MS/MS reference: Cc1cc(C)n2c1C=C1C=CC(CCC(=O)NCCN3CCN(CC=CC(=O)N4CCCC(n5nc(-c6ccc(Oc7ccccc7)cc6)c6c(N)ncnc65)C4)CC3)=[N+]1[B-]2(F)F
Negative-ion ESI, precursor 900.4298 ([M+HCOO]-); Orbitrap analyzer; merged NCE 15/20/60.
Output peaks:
249.1071   1.000 / 207.1093   0.634 / 275.0922   0.443 / 854.4219   0.396 / 385.1775   0.245 / 302.1048   0.216 / 246.1133   0.170
